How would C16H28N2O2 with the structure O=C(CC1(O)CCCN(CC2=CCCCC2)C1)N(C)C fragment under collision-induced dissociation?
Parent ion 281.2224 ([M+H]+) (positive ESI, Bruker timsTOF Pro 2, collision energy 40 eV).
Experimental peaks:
96.082 100
95.086 58
124.077 17
190.160 16
169.134 12
152.108 11
140.108 7
93.070 7
123.068 5
80.052 4
72.045 4
100.076 3
218.155 3
79.055 2
263.212 2
81.057 2
77.039 2
CCS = 169.1
